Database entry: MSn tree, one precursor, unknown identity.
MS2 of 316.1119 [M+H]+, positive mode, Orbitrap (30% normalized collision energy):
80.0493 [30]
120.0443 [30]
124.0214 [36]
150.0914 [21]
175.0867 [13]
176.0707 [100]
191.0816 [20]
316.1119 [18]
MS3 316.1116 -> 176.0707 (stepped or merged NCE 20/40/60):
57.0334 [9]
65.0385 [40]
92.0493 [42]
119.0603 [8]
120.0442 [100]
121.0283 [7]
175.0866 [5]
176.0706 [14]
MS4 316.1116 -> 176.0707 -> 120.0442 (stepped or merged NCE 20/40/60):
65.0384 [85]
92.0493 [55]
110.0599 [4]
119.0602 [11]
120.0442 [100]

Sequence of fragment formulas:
C16H18N3O2S+ -(C6H8N2S)-> C10H10NO2+ -(C3H4O)-> C7H6NO+
Determine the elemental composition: C16H17N3O2S. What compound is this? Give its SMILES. CCC(=O)Nc1ccc(C(=O)NN=Cc2sccc2C)cc1.
